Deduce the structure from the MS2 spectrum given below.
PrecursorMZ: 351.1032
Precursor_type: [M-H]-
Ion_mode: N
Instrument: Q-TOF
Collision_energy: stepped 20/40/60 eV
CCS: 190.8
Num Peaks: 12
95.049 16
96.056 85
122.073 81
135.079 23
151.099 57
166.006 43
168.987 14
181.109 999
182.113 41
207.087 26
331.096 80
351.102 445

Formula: C16H18ClFN4O2
Smiles: Cc1nnc(C2OCCC2CNC(=O)Cc2cccc(Cl)c2F)[nH]1
